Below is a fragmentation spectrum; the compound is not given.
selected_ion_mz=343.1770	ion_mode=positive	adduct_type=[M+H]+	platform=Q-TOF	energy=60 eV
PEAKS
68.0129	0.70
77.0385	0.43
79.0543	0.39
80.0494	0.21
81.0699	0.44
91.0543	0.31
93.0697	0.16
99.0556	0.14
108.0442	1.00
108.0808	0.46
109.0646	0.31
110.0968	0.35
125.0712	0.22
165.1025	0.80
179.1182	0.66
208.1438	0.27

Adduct [M+H]+ -> M = 343.1770 - 1.0073 = 342.1697 Da
Accurate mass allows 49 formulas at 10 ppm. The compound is C18H22N4O3 (+1.6 ppm, 10 rings plus double bonds).
Reading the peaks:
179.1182 C10H15N2O+, loss of C8H8N2O2
165.1025 C9H13N2O+, loss of C9H10N2O2
108.0808 C7H10N+, loss of C11H13N3O3
108.0442 C6H6NO+, loss of C12H17N3O2
81.0699 C6H9+, loss of C12H14N4O3
79.0543 C6H7+, loss of C12H16N4O3
68.0129 C3H2NO+, loss of C15H21N3O2
Assign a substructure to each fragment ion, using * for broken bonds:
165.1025 *C1CCCC1(*)c1nnc(CC)o1
108.0808 *N1CC2CCCC2(*)C1
108.0442 *c1conc1C1CC1
68.0129 *c1conc1*
Final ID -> CCc1nnc(C23CCCC2CN(C(=O)c2conc2C2CC2)C3)o1 | C18H22N4O3
